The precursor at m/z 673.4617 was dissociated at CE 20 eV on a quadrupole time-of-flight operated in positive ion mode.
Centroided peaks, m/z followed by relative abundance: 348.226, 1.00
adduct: [2M+Na]+
neutral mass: 325.2365
formula: C17H31N3O3
fragments: 348.226 C17H31N3NaO3+
